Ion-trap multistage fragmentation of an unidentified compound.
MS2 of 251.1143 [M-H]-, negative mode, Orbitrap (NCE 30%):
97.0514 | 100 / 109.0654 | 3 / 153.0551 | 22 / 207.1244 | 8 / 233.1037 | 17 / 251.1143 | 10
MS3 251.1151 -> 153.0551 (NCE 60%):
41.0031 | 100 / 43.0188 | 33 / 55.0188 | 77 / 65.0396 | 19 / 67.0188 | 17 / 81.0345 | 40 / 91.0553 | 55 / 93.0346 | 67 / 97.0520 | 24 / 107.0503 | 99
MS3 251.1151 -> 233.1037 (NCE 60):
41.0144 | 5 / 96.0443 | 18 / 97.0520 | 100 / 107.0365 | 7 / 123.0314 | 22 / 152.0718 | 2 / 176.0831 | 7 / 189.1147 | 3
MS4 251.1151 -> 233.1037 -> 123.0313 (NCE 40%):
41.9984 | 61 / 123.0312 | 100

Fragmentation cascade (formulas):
C11H15N4O3- -(C3H6N4)-> C8H9O3-
C11H15N4O3- -(H2O)-> C11H13N4O2- -(C7H10O)-> C4H3N4O-
1. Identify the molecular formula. C11H16N4O3
2. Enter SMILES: Cc1nc(NC(=O)C2CCCC(C(=O)O)C2)n[nH]1
